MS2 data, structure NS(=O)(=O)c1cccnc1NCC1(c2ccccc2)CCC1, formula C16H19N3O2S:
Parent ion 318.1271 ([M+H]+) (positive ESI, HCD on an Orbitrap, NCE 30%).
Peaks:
above 30% of base peak: [91.054 [C7H7+]]
5-30%: [318.127 [C16H20N3O2S+],175.017,174.033 [C5H8N3O2S+],145.101 [C11H13+],67.054 [C5H7+]]
below 5%: [186.033 [C6H8N3O2S+],131.086 [C10H11+],117.070 [C9H9+]]
